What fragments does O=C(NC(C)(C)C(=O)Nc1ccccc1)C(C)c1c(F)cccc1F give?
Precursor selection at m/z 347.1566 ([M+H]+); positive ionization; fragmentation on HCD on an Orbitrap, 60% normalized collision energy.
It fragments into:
58.065 = 100%; 141.051 = 51%; 121.045 = 9%
